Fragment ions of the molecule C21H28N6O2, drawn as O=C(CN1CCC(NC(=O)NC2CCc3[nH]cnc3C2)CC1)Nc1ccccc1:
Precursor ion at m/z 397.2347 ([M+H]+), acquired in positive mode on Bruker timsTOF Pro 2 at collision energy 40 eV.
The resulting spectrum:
**Intense (>30%)** 139.087 [C7H11N2O+]
**Moderate (5-30%)** 96.081 [C6H10N+]; 106.066 [C7H8N+]; 121.077 [C7H9N2+]; 138.103 [C7H12N3+]; 164.083 [C8H10N3O+]; 217.135 [C13H17N2O+]; 260.140 [C14H18N3O2+]
**Faint (<5%)** 70.066 [C4H8N+]; 84.081 [C5H10N+]; 113.108 [C6H13N2+]; 124.076 [C7H10NO+]; 163.087 [C9H11N2O+]; 234.161 [C13H20N3O+]
